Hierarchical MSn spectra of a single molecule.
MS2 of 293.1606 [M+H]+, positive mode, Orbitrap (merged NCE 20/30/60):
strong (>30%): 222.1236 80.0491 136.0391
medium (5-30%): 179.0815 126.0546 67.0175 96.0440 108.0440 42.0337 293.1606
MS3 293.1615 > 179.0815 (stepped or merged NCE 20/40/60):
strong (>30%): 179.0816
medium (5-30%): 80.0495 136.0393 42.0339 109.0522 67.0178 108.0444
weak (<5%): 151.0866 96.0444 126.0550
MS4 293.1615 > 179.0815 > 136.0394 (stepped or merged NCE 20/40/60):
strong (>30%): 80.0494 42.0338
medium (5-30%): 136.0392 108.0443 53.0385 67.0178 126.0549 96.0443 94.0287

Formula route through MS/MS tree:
C14H21N4O3+ -(C5H10N2O)-> C9H11N2O2+ -(C2H5N)-> C7H6NO2+
FORMULA	C14H20N4O3
SMILES	CCNC(=O)N1CCN(C(=O)c2ccn(C)c(=O)c2)CC1
